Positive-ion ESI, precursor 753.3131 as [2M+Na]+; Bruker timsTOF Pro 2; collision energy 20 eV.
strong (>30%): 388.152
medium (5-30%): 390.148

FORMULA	C17H24ClN5O2
